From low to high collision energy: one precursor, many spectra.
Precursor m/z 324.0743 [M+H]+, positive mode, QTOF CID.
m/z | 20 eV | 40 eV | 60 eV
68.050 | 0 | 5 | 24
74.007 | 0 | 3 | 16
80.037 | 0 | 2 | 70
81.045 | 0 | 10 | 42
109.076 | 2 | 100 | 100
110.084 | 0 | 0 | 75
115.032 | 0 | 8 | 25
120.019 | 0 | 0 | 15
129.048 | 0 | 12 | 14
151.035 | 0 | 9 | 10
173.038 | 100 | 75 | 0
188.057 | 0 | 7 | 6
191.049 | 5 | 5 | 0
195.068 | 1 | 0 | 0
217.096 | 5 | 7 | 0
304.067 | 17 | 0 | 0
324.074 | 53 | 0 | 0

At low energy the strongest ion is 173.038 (C6H9N2O2S+), but at high energy 109.076 (C6H9N2+) outgrows it.
{"fragments": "304.067 C10H12F2N5O2S+; 173.038 C6H9N2O2S+; 129.048 C5H9N2S+; 115.032 C4H7N2S+; 109.076 C6H9N2+; 80.037 C4H4N2+", "formula": "C10H12F3N5O2S", "smiles": "CCn1cc(S(=O)(=O)Nc2c[nH]nc2C(F)(F)F)nc1C"}
